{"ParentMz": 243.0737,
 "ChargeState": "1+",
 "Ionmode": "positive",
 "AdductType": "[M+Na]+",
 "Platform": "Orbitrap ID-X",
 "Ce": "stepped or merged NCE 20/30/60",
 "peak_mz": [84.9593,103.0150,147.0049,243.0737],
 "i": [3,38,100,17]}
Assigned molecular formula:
C11H12N2O3
Structure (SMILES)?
Cc1cc(C)n(Cc2ccc(C(=O)O)o2)n1
